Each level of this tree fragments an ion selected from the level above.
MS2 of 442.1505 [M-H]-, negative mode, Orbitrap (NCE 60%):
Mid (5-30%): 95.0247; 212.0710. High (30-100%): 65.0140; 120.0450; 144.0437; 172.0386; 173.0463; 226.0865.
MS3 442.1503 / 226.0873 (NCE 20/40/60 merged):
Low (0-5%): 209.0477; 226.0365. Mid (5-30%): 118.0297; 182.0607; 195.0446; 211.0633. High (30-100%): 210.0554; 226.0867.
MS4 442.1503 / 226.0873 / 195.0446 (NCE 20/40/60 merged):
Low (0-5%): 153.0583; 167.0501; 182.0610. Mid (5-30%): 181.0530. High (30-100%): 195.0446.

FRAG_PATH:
C24H20N5O4-, minus C10H8N4O2 gives C14H12NO2-, minus CH5N gives C13H7O2-
Formula: C24H21N5O4
Smiles: COc1ccc(C(NC(=O)c2cnc(-c3cccnn3)[nH]c2=O)c2ccc(OC)cc2)cc1
